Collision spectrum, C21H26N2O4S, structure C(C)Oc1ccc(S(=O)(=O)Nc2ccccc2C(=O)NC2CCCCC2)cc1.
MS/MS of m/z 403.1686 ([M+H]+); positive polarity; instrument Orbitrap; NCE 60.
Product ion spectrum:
dominant, > 30 %: 119.060 149.071 212.071 185.027 211.063 | intermediate, 5–30 %: 92.049 98.096 184.076 139.075 109.028 120.044 137.047
